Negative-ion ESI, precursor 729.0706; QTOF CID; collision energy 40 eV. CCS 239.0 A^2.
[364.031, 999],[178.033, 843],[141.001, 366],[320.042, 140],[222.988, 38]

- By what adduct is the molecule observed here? [2M-H]-
- So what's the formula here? C16H15NO5S2
- Which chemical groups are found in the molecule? carboxylic acid, amide, sulfone, benzene ring, pyrrolidine, thiophene
- Enter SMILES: O=C(O)C1CCCN1C(=O)c1ccc(S(=O)(=O)c2ccccc2)s1
